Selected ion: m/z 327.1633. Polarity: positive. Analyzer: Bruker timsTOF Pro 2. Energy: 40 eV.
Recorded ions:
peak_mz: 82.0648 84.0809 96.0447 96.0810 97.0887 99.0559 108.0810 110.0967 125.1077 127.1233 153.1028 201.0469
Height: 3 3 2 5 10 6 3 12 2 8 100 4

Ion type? [M+H]+
Molecular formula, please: C15H20F2N4O2
Can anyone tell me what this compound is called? rac-(3aR,6aR)-N-[2-(2,2-difluoroethoxy)pyridin-3-yl]-1-methyl-octahydropyrrolo[2,3-c]pyrrole-5-carboxamide
Resolved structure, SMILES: CN1CCC2CN(C(=O)Nc3cccnc3OCC(F)F)CC21
